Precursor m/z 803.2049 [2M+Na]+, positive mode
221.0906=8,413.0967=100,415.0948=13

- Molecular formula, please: C19H22N2O3S2
- 2D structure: O=C(CCC(=O)N1CCc2sccc2C1c1cccs1)N1CCOCC1
- Identify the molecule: 1-(morpholin-4-yl)-4-[4-(thiophen-2-yl)-4H,5H,6H,7H-thieno[3,2-c]pyridin-5-yl]butane-1,4-dione
- MS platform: Bruker timsTOF Pro 2
- Collision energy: 60 eV
- Collision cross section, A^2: 273.5
